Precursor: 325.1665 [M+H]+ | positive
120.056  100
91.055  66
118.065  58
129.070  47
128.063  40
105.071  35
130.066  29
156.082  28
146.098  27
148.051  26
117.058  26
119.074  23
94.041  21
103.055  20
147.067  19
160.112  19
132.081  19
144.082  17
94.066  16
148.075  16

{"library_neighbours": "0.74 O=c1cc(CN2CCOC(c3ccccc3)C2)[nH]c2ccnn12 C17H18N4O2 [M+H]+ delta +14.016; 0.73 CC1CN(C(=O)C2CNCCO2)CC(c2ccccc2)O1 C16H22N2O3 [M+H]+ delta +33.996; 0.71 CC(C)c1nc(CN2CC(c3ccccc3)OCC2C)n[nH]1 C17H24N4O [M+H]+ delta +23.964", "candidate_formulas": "C18H20N4O2 (+1.8 ppm), C10H21F5N4O2 (+2.3 ppm), C10H25ClN8S (-5.9 ppm); 33 CHNOPSFCl formulas within 10 ppm", "formula": "C18H20N4O2", "smiles": "CC1COC(c2ccccc2)CN1Cc1cc(=O)n2nccc2[nH]1", "instrument": "Bruker timsTOF Pro 2", "collision_energy": "60 eV", "ccs": "180.3"}
